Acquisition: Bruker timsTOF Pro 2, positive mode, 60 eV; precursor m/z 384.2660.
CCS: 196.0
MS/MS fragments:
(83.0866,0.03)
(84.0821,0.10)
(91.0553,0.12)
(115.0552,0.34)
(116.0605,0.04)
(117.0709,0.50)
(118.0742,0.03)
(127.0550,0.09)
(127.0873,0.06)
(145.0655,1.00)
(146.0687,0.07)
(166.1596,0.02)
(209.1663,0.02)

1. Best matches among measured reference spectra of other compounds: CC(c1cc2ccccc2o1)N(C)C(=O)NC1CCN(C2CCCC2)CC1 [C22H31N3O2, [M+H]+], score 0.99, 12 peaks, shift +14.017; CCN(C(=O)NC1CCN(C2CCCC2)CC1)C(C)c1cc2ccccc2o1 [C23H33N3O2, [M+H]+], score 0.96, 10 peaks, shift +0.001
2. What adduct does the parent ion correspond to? [M+H]+
3. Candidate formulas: C22H38ClNO2 (-1.0 ppm), C23H33N3O2 (+3.8 ppm), C13H37N9S2 (-6.8 ppm), C16H38FN5S2 (+9.0 ppm), C17H38ClN3O4 (+9.5 ppm); 32 CHNOPSFCl formulas within 10 ppm
4. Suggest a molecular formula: C23H33N3O2
5. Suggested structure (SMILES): C1CN(C2CCCCC2)CCC1NC(=O)N(C)C(C)c1cc2ccccc2o1
